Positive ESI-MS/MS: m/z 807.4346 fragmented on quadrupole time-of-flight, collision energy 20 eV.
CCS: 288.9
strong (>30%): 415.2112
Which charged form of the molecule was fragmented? [2M+Na]+. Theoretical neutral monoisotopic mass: 392.2212. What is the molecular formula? C23H28N4O2. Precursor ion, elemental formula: C46H56N8NaO4+. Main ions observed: 415.2112 C23H28N4NaO2+.
